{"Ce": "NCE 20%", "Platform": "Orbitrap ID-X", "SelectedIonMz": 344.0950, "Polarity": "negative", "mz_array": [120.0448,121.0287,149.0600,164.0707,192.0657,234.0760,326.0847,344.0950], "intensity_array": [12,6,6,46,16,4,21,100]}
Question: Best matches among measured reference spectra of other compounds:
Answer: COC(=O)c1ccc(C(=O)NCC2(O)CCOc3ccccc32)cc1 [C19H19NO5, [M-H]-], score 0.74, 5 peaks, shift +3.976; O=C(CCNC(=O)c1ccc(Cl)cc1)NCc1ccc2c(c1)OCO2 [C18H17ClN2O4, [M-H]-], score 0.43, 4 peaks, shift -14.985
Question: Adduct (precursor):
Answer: [M-H]-
Question: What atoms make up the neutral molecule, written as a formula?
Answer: C18H19NO4S
Question: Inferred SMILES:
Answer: C1(O)(CNC(=O)c2ccc(C(=O)OC)cc2)CCCc2sccc21
